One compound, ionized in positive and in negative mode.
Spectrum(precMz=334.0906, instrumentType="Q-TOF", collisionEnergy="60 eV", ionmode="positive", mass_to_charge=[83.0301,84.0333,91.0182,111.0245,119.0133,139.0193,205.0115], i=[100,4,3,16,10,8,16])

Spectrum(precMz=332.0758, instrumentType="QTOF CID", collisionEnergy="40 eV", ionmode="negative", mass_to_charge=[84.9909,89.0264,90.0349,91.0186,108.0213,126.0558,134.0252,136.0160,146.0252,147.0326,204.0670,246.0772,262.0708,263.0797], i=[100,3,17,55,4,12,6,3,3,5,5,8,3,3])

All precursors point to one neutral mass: 333.0833 from 334.0906 as [M+H]+; 333.0831 from 332.0758 as [M-H]-.
1. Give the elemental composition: C14H14F3NO5
2. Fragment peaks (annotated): from the [M+H]+ precursor, 205.0115 C8H4F3O3+, 139.0193 C7H4FO2+, 119.0133 C7H3O2+
3. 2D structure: COC(=O)C1(CNC(=O)c2cccc(O)c2OC(F)(F)F)CC1
